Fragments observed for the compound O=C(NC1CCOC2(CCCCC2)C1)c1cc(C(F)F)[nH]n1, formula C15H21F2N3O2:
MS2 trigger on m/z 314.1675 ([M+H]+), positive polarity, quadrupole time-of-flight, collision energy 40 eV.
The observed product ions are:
mz,intensity,formula
79.055,7,
81.071,4,C6H9+
93.071,13,
107.086,9,
109.102,6,C8H13+
135.117,8,C10H15+
145.021,100,C5H3F2N2O+
200.064,6,C8H8F2N3O+
CCS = 173.4
